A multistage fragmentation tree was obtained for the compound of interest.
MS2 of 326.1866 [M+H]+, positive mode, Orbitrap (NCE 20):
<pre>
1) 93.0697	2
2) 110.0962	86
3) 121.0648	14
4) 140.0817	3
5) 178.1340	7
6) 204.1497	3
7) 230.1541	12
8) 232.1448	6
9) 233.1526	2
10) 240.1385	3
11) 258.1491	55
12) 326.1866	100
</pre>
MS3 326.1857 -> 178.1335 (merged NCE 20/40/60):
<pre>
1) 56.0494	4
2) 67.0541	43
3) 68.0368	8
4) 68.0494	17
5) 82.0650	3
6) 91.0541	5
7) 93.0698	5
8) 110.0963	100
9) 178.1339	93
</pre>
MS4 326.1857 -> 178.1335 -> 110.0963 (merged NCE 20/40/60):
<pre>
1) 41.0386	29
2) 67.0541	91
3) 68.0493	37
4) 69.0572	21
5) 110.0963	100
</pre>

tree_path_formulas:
C19H24N3O2+ -(C9H8O2)-> C10H16N3+ -(C3H4N2)-> C7H12N+
Top-ranked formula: C19H23N3O2. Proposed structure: C1C2CCC(CC1n1cccn1)N2C(=O)C(C)Oc1ccccc1.
